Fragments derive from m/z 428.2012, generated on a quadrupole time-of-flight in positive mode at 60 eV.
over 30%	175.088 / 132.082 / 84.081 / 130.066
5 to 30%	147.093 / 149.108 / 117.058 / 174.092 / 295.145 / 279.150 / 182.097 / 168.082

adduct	[M+H]+
formula	C23H29N3O3S
fragments	175.088 C10H11N2O+; 132.082 C9H10N+; 84.081 C5H10N+
groups	amide; sulfonamide; benzene ring; pyridine; piperidine; pyrrolidine
smiles	O=C(CCc1ccc(S(=O)(=O)N2CCCCC2)cc1)N1CCCC1c1cccnc1
